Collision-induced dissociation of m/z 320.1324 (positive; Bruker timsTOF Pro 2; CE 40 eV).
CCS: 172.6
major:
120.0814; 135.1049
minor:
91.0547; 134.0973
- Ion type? [M+H]+
- Monoisotopic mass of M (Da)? 319.1242
- Based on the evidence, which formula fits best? C17H21NO3S
- What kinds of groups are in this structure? methoxy; aniline nitrogen; sulfonamide; benzene ring
- Structure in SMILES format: CCc1cccc(C)c1NS(=O)(=O)c1cc(C)ccc1OC
